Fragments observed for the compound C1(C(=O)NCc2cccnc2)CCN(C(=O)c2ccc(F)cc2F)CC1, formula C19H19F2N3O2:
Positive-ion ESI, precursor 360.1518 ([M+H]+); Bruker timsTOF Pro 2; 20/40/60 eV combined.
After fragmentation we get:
80.0497 = 2%, 92.0498 = 4%, 109.0763 = 14%, 113.0200 = 14%, 141.0150 = 100%, 224.0887 = 10%, 252.0838 = 3%, 360.1530 = 59%
Ion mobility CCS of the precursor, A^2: 176.4
